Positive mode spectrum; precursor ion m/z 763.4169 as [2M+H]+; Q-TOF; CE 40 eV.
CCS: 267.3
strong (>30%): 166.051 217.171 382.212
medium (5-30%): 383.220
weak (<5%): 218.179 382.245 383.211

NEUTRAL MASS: 381.2052
FORMULA: C22H27N3O3
PRECURSOR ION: C44H55N6O6+
FRAGMENTS: 382.212 C22H28N3O3+; 217.171 C14H21N2+; 166.051 C8H8NO3+
GROUPS: amide; tertiary amine; benzene ring; pyridine; pyrrolidine
SMILES: Cc1cc(O)cc(=O)n1CC(=O)N1CCC2(CCN(Cc3ccccc3)C2)C1
NAME: 1-(2-{7-benzyl-2,7-diazaspiro[4.4]nonan-2-yl}-2-oxoethyl)-4-hydroxy-6-methyl-1,2-dihydropyridin-2-one
